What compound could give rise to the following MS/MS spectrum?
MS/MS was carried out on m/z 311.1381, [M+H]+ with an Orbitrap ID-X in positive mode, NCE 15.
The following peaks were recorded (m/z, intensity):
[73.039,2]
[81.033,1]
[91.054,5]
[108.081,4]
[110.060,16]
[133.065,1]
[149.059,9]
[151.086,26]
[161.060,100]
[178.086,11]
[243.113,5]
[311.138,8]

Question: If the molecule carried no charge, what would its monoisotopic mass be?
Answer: 310.1317
Question: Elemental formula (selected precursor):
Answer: C18H19N2O3+
Question: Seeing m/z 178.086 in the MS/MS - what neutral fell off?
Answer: C8H7NO
Question: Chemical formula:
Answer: C18H18N2O3
Question: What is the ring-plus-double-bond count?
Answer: 11
Question: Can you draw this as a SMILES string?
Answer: c1coc(C(CNC(=O)NCc2ccccc2)c2ccco2)c1
